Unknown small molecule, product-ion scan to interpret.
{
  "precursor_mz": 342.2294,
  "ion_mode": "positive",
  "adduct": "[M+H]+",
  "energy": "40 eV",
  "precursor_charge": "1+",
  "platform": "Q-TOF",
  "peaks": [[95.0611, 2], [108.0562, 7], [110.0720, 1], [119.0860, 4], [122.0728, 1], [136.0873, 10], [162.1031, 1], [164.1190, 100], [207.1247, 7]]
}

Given [M+H]+, one obtains M = 342.2294 - 1.0073 = 341.2221 Da.
formula_candidates=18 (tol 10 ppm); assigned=C19H27N5O; error=+1.7 ppm; rdbe=9
How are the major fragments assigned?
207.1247 C10H15N4O+, loss of C9H13N
164.1190 C9H14N3+, loss of C10H14N2O
136.0873 C7H10N3+, loss of C12H18N2O
119.0860 C9H11+, loss of C10H17N5O
108.0562 C5H6N3+, loss of C14H22N2O
Structural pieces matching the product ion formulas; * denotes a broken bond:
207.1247 *C(=O)NC1CCCN(c2cnn(C)c2)C1
164.1190 *C1CCCN(c2cnn(C)c2)C1
119.0860 *CCc1cccc(C)c1
What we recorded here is 1-[1-(1-methyl-1H-pyrazol-4-yl)piperidin-3-yl]-3-[2-(3-methylphenyl)ethyl]urea, with formula C19H27N5O and SMILES Cc1cccc(CCNC(=O)NC2CCCN(c3cnn(C)c3)C2)c1.
